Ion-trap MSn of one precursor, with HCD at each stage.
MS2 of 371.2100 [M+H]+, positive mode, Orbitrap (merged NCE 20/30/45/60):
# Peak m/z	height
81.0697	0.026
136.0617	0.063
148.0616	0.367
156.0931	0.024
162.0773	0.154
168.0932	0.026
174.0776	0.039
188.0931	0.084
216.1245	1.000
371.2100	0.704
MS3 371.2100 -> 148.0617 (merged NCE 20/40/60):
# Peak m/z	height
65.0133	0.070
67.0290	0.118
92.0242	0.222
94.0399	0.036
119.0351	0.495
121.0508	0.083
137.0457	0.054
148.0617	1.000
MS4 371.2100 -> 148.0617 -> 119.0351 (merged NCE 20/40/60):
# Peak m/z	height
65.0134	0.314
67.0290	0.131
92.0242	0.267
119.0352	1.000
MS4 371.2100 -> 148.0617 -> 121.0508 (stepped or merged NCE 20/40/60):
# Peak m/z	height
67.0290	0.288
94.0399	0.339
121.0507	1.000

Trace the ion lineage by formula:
C18H24FN8+ -(C12H18FN3)-> C6H6N5+ -(CH3N)-> C5H3N4+
C18H24FN8+ -(C12H18FN3)-> C6H6N5+ -(CHN)-> C5H5N4+
Q: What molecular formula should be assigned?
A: C18H23FN8
Q: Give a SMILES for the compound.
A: c1(N2CCC(CN(C)c3ncnc(CC)c3F)CC2)ncnc2nc[nH]c12
